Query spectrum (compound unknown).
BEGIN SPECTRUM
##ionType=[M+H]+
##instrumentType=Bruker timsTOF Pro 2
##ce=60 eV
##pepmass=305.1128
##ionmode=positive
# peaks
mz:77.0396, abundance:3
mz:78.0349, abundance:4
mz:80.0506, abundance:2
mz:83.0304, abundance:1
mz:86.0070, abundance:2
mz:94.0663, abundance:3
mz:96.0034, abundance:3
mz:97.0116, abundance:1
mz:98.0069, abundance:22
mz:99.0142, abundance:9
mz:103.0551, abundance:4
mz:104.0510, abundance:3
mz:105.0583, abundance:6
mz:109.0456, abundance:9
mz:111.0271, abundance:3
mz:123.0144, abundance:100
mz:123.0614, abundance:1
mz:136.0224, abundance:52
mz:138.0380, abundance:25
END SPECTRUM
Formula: C16H17FN2OS
Rdbe: 9
Smiles: O=C(CCc1ccc(F)cc1)NC(c1nccs1)C1CC1
